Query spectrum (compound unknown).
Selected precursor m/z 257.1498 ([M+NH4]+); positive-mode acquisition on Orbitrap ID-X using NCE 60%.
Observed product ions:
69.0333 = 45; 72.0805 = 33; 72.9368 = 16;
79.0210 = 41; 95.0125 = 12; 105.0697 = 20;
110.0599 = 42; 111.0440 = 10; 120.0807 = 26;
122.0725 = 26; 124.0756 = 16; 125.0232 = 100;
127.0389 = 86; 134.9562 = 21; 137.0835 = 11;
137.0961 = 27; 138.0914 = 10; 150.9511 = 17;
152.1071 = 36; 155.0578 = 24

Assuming [M+NH4]+, what neutral mass results? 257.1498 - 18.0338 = 239.1160 Da.
Within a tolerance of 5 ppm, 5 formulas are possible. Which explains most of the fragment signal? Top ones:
C12H17NO4 +0.9 ppm, 85%
C10H19F2NOS +1.8 ppm, 46%
C7H18ClN5O2 +4.5 ppm, 11%
C13H13N5 -4.7 ppm, 13%
Peak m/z 95.0125 is consistent with C5H3O2+, a subformula of C12H17NO4 but not of C10H19F2NOS.
Most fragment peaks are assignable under C12H17NO4, so it is kept (+0.9 ppm, RDBE 5).
My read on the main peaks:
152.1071 C9H14NO+, loss of C3H7NO3
137.0961 C9H13O+, loss of C3H8N2O3
127.0389 C6H7O3+, loss of C6H14N2O
125.0232 C6H5O3+, loss of C6H16N2O
122.0725 C8H10O+, loss of C4H11N2O3
120.0807 C8H10N+, loss of C4H11NO4
110.0599 C6H8NO+, loss of C6H13NO3
72.0805 C4H10N+, loss of C8H11NO4
69.0333 C4H5O+, loss of C8H16N2O3
Here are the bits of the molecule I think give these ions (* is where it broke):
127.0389 *c1cc(OC)cc(=O)o1
125.0232 *c1cc(OC)cc(=O)o1
72.0805 *NC(*)C(C)C
Matched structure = Campyrone C, C12H17NO4, COc1cc(C(NC(C)=O)C(C)C)oc(=O)c1
From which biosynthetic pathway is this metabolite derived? Polyketides / Cyclic polyketides / 2-pyrone derivatives
